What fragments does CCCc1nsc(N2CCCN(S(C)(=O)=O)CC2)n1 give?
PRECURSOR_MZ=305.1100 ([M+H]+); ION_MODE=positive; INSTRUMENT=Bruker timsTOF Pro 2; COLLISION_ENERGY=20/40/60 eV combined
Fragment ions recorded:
68.0498	33	C4H6N+
82.0653	36	C5H8N+
88.0217	24	C3H6NS+
97.0765	33	C5H9N2+
98.0844	24	C5H10N2+
102.0379	105	C4H8NS+
124.0880	51
156.0625	36
158.0750	27	C6H12N3S+
170.0755	34	C7H12N3S+
171.0825	33
180.0151	24
204.0807	23
209.0417	36
236.0525	47
305.1106	999	C11H21N4O2S2+
